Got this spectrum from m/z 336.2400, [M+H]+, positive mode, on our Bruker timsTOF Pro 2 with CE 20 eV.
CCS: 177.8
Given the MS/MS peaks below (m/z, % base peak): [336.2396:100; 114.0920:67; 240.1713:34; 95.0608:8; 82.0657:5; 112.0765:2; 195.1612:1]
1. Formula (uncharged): C17H29N5O2
2. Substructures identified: amide; methoxy; tertiary amine; pyrrolidine; pyrazole
3. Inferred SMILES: COC1CC(C(=O)N2CCCN(Cc3cnn(C)c3)CC2)N(C)C1
